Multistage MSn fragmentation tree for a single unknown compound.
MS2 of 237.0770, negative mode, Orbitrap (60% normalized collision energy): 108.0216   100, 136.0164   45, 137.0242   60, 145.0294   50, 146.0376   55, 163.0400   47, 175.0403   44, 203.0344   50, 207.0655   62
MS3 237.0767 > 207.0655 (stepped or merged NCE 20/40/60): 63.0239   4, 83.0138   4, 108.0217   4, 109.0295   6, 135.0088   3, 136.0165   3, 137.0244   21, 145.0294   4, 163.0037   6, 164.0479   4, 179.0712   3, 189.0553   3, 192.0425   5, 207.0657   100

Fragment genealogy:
C12H13O5- -(CH2O)-> C11H11O4-
Q: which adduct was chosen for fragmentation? [M-H]-
Molecular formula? C12H14O5
Compound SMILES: Oc1c(CO)c(OC)cc2c1C(=O)CCC2O
